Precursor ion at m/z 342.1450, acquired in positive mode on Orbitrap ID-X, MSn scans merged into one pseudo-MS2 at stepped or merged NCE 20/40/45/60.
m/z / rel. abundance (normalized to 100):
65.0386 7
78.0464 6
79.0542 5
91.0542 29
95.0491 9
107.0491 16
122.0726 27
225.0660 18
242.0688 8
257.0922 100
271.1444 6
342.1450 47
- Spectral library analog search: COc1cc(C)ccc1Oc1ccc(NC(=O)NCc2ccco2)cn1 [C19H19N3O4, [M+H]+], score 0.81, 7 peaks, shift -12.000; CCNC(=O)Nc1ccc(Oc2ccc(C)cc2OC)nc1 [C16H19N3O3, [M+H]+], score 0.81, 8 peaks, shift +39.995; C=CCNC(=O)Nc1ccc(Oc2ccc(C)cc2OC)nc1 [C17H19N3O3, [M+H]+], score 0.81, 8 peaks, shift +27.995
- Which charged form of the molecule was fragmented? [M+H]+
- Exact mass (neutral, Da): 341.1376
- MolecularFormula: C18H19N3O4
- Annotated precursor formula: C18H20N3O4+
- Molecule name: AUT1
- Compound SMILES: CCC1NC(=O)N(c2ccc(Oc3ccc(C)c(OC)c3)nc2)C1=O
